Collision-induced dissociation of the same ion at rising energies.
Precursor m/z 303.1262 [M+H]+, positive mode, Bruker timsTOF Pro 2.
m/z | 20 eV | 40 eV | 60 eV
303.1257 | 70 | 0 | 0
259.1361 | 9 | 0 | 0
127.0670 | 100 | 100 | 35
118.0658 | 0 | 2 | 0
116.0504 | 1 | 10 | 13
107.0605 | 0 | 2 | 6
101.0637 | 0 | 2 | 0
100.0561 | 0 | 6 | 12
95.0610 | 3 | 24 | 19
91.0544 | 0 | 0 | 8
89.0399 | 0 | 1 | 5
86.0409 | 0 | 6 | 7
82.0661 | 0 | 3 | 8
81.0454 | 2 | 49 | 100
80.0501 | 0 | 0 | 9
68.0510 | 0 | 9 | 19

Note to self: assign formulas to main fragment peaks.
127.0670 C6H8FN2+
Molecular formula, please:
C15H15FN4O2
Structure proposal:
Cc1ccccc1-c1noc(=O)n1Cc1cnn(CCF)c1
